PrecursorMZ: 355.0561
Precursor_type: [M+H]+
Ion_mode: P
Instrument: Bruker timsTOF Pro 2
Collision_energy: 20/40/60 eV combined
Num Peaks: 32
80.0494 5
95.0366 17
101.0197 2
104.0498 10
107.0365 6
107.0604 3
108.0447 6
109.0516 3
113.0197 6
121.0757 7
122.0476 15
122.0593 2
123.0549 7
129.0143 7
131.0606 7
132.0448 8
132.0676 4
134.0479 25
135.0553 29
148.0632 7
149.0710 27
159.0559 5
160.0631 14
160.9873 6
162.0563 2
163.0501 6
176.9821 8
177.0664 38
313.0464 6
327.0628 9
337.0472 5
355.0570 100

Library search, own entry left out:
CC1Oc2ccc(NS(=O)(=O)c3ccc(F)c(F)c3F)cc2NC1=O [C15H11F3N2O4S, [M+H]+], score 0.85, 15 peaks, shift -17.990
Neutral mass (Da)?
354.0486
Deduce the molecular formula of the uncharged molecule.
C15H12F2N2O4S
Compound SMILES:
CC1Oc2ccc(NS(=O)(=O)c3ccc(F)cc3F)cc2NC1=O
